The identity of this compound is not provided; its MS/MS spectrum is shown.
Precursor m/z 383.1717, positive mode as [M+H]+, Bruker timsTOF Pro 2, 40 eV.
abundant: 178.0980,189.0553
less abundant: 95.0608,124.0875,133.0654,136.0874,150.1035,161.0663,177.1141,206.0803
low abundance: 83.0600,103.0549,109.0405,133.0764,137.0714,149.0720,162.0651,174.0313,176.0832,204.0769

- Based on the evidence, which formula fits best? C20H22N4O4
- Best-matching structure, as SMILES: c1ccc2c(C)c(C(=O)NC3CCC(=O)NC3c3cnn(C)c3)oc2c1OC
